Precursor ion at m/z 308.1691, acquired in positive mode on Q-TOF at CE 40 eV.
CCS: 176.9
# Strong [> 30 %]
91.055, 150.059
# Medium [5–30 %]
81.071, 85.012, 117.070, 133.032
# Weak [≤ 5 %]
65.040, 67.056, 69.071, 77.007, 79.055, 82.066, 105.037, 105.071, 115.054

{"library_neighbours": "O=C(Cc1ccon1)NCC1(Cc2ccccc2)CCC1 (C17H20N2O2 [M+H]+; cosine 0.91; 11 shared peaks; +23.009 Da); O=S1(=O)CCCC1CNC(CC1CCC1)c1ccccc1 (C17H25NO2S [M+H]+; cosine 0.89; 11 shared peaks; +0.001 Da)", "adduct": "[M+H]+", "formula": "C17H25NO2S", "precursor_ion": "C17H26NO2S+", "diagnostic_ions": "91.055 = benzyl/tropylium", "smiles": "O=S1(=O)CCCC1CNC1CCC(Cc2ccccc2)C1"}
